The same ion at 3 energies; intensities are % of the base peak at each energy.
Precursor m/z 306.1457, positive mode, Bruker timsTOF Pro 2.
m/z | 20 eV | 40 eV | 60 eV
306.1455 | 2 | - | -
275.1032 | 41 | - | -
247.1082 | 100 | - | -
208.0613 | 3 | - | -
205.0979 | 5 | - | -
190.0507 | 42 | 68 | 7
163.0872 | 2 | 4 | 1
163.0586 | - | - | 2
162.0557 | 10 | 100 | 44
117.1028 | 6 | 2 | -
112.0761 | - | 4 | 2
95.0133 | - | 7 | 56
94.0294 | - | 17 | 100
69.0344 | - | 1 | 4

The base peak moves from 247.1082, C13H15N2O3+, at the lowest energy to 94.0294, C5H4NO+, at the highest.
Adduct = [M+H]+
Formula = C15H19N3O4
Smiles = CCN(CC(=O)NC)C(=O)Cc1nc(-c2ccco2)oc1C
